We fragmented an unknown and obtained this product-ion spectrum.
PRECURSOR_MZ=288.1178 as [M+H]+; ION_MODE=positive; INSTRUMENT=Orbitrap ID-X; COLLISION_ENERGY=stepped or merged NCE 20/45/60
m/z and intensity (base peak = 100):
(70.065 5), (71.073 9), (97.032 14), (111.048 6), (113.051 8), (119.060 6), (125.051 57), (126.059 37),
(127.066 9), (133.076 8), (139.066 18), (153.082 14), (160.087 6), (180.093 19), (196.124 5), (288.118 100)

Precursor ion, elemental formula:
C12H19FN3O2S+
What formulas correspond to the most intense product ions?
180.093 C9H11FN3+; 139.066 C7H8FN2+; 125.051 C6H6FN2+
Chemical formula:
C12H18FN3O2S
What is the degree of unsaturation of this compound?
5
Annotated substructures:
aniline nitrogen; sulfonamide; pyridine; piperazine; aryl fluoride
Report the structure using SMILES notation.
N1(S(=O)(=O)CC)CCN(c2ccncc2F)C(C)C1
